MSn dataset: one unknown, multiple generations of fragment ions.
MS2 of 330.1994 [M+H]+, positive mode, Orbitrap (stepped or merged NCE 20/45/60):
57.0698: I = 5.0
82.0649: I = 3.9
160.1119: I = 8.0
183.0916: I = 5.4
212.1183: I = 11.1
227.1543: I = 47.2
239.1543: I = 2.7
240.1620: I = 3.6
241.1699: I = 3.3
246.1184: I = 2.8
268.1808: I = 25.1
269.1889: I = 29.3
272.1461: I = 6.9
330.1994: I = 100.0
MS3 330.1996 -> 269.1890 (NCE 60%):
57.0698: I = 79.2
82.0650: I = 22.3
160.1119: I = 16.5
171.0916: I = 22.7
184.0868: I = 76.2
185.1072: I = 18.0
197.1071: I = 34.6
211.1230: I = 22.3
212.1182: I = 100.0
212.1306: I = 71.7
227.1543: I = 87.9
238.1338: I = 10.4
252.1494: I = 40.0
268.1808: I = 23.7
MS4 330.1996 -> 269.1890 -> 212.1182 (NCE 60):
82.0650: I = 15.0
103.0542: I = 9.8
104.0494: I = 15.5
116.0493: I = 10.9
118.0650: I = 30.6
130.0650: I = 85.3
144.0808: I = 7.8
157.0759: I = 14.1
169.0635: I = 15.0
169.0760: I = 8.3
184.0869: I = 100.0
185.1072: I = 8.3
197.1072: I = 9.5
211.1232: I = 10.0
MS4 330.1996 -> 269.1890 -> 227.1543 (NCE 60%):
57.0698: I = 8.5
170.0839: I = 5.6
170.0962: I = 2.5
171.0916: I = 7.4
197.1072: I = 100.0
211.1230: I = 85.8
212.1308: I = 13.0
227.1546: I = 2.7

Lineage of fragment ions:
C19H28N3S+ -(C2H5S)-> C17H23N3+ -(C4H9)-> C13H14N3+
C19H28N3S+ -(C2H5S)-> C17H23N3+ -(C2H4N)-> C15H19N2+
Candidate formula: C19H27N3S. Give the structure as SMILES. CCSC1=NC2(CCNCC2)N=C1c1ccc(C(C)(C)C)cc1.
